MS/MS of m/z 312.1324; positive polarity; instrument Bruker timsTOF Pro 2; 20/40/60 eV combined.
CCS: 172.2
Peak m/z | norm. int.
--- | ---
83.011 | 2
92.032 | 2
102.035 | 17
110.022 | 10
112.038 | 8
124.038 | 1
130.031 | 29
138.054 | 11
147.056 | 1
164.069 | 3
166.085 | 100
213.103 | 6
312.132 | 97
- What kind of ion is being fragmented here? [M+H]+
- Proposed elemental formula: C15H16F3N3O
- Assigned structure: N#Cc1ccc(C(=O)NC2CCN(CC(F)(F)F)CC2)cc1
